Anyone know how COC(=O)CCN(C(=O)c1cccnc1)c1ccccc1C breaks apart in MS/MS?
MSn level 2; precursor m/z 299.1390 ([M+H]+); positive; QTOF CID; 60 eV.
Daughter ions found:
strong (>30%): 78.034 [C5H4N+]
medium (5-30%): 79.042 [C5H5N+] 80.050 [C5H6N+] 91.054 [C7H7+] 106.029 [C6H4NO+] 183.092 [C12H11N2+]
weak (<5%): 108.045 [C6H6NO+] 120.081 [C8H10N+] 156.081 166.065 167.072 168.081 182.084 [C12H10N2+] 195.092 [C13H11N2+] 197.072 [C12H9N2O+]
CCS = 169.3
